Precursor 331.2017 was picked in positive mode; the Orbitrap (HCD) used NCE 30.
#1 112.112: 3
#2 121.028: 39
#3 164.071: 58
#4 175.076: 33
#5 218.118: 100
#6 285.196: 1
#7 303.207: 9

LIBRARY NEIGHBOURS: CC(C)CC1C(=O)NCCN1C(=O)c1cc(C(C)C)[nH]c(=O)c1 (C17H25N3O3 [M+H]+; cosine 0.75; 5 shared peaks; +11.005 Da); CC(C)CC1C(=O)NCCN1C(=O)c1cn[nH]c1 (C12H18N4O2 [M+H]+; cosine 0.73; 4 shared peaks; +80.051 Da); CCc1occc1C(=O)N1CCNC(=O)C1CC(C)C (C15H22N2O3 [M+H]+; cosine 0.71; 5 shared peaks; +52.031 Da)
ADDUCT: [M+H]+
FORMULA: C19H26N2O3
FRAGMENTS: 303.207 C18H27N2O2+; 218.118 C13H16NO2+; 175.076 C11H11O2+; 164.071 C9H10NO2+; 121.028 C7H5O2+; 112.112 C7H14N+
GROUPS: amide; lactam; benzene ring; piperazine
SMILES: CC(C)CC1C(=O)NCCN1C(=O)c1ccc(OCC2CC2)cc1
